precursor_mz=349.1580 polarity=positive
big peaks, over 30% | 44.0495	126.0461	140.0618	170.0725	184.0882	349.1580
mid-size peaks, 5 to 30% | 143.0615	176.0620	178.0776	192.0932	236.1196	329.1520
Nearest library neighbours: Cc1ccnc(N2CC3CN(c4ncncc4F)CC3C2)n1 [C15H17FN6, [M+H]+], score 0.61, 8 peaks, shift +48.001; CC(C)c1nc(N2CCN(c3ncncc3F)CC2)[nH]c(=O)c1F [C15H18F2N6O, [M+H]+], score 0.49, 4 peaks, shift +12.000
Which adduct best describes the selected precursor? [M+H]+
Exact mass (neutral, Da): 348.1510
Possible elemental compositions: C16H18F2N6O (-0.8 ppm), C8H20ClF3N10 (-1.7 ppm), C26H20O (-2.0 ppm), C11H27ClFN4O3P (+4.0 ppm), C16H29O4PS (-4.9 ppm); 37 CHNOPSFCl formulas within 5 ppm
What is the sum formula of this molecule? C16H18F2N6O
What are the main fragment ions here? 329.1520 C16H18FN6O+, 192.0932 C10H11FN3+, 184.0882 C8H11FN3O+, 176.0620 C9H7FN3+, 170.0725 C7H9FN3O+, 140.0618 C6H7FN3+, 126.0461 C5H5FN3+, 44.0495 C2H6N+
From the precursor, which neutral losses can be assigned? FH (hydrogen fluoride) to 329.1520
SMILES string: CCc1nc(N2CC3CN(c4ncc(F)cn4)CC3C2)[nH]c(=O)c1F
MS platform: Orbitrap ID-X
Energy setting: NCE 45%
